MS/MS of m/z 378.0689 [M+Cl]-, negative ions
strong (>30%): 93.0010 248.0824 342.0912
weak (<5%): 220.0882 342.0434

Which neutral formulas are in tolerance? C17H17N3O3S (+1.3 ppm), C12H20F3N3OS2 (-1.4 ppm), C11H23Cl2N5OS (-1.6 ppm), C9H21N5O5S2 (+3.2 ppm), C16H22ClNO3S (-4.1 ppm); 38 CHNOPSFCl formulas within 5 ppm
Give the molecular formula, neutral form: C17H17N3O3S
Note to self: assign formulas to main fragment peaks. 342.0912 C17H16N3O3S-, 248.0824 C15H10N3O-, 93.0010 C2H5O2S-
Anyone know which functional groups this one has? amide, sulfone, benzene ring, imidazole
Connectivity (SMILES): CS(=O)(=O)CC(=O)NCc1ccc(-n2cnc3ccccc32)cc1
Instrument: Orbitrap ID-X
Collision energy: NCE 20
